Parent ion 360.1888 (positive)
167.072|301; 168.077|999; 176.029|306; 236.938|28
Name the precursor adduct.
[M+Na]+
Neutral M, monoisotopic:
337.2002
Possible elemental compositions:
C11H28N7O3P (+1.3 ppm), C17H27N3O4 (-1.7 ppm), C10H24F5N7 (-5.2 ppm), C16H32ClNO4 (-7.1 ppm); 24 CHNOPSFCl formulas within 10 ppm
What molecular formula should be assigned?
C17H27N3O4
Can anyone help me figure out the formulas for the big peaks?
168.077 C7H10N3O2+
Any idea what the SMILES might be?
CC1Cc2c(C(=O)NC3(CCO)CCOCC3)nn(C)c2C(C)O1
Which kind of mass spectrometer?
Bruker timsTOF Pro 2
Energy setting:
60 eV
Collision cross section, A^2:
190.9
